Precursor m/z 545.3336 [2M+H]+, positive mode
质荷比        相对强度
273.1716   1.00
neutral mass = 272.1637
formula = C15H20N4O
fragments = 273.1716 C15H21N4O+
instrument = Bruker timsTOF Pro 2
collision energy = 20 eV
ccs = 232.8
